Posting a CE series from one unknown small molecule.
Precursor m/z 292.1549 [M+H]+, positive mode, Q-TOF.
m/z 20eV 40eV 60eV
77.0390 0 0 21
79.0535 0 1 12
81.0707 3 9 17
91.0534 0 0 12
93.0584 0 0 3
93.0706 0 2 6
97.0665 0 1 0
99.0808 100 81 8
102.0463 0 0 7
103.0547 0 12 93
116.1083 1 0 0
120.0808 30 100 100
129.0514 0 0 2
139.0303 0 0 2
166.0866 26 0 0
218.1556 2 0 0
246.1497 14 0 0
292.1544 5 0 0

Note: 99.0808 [C6H11O+] is the top peak at low CE, replaced by 120.0808 [C8H10N+] once the energy is high.
Q: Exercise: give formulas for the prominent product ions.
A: 246.1497 C15H20NO2+, 166.0866 C9H12NO2+, 120.0808 C8H10N+, 103.0547 C8H7+, 99.0808 C6H11O+, 91.0534 C7H7+, 81.0707 C6H9+, 79.0535 C6H7+
Q: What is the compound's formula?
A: C16H21NO4
Q: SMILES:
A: CC1CC(C)C(C(=O)NC(Cc2ccccc2)C(=O)O)O1
